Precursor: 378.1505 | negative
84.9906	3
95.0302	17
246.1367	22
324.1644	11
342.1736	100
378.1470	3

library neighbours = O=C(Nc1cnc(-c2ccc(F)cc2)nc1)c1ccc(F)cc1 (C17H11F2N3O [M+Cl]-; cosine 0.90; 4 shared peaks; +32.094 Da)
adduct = [M+Cl]-
formula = C18H22FN5O
fragments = 342.1736 C18H21FN5O-; 246.1367 C12H16N5O-; 95.0302 C6H4F-
neutral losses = ClH (hydrogen chloride) to 342.1736
smiles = Cc1nc(N2CCN(C)CC2)nc(C)c1NC(=O)c1cccc(F)c1
instrument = Orbitrap ID-X
collision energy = NCE 15/20/60 merged
